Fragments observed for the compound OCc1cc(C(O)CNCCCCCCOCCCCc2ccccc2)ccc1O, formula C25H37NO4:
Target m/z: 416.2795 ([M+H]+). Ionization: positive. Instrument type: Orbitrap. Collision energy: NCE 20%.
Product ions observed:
| m/z | rel. int. | ion |
|---|---|---|
| 91.0542 | 7 | C7H7+ |
| 119.0856 | 100 | C9H11+ |
| 135.0806 | 9 | C9H11O+ |
| 232.1701 | 59 | C15H22NO+ |
| 248.1649 | 8 | C15H22NO2+ |
| 380.2591 | 26 | C25H34NO2+ |
| 398.2694 | 36 | C25H36NO3+ |
